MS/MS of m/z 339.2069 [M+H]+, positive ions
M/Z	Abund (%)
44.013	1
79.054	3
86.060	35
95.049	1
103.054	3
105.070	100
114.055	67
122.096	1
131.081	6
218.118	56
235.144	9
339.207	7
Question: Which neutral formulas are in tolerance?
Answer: C12H28FN6O2P (+0.2 ppm), C21H26N2O2 (+0.6 ppm), C11H24F2N8O2 (+1.8 ppm); 15 CHNOPSFCl formulas within 5 ppm
Question: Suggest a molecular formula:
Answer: C21H26N2O2
Question: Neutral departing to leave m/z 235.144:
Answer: C8H8
Question: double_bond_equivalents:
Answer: 10
Question: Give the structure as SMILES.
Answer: O=C(CCCC(=O)NC(C)c1ccccc1)NC(C)c1ccccc1
Question: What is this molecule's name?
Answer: N,N'-bis(1-phenylethyl)pentanediamide
Question: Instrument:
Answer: Orbitrap ID-X
Question: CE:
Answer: merged NCE 20/30/60
